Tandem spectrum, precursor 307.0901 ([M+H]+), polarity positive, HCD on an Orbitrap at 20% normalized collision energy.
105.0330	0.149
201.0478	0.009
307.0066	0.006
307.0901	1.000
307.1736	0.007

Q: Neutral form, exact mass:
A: 306.0827
Q: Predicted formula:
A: C18H14N2OS
Q: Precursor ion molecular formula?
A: C18H15N2OS+
Q: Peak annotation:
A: 105.0330 C7H5O+
Q: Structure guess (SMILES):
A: O=C(CSc1ccc(-c2ccccc2)nn1)c1ccccc1
